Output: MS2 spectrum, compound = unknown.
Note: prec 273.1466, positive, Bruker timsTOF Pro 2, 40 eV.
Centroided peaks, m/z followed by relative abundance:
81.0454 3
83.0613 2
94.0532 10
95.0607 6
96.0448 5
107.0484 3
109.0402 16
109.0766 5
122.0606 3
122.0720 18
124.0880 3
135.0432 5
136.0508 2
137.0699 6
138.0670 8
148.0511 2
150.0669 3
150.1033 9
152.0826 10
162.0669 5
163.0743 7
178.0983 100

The [M+H]+ assignment implies a neutral mass of 273.1466 - 1.0073 = 272.1393 Da.
Candidates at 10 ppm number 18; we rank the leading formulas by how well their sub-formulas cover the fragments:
C13H16N6O +2.8 ppm, 100%
C10H17FN6O2 -1.4 ppm, 99%
C11H21N4O2P -3.3 ppm, 97%
C10H20N6OS -9.6 ppm, 97%
Record: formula C13H16N6O; mass accuracy +2.8 ppm; RDBE 9; chosen by fragment support.
Which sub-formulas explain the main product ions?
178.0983 C9H12N3O+, loss of C4H5N3
162.0669 C8H8N3O+, loss of C5H9N3
152.0826 C7H10N3O+, loss of C6H7N3
150.1033 C8H12N3+, loss of C5H5N3O
138.0670 C6H8N3O+, loss of C7H9N3
137.0699 C7H9N2O+, loss of C6H8N4
122.0720 C6H8N3+, loss of C7H9N3O
109.0402 C5H5N2O+, loss of C8H12N4
Explained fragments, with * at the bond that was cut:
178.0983 *CCN(CC*)c1nccc(OC)n1
150.1033 *CCN(CC*)c1ccnnc1
109.0402 *c1nccc(OC)n1
Taken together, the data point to COc1ccnc(N2CCN(c3ccnnc3)CC2)n1 (C13H16N6O).
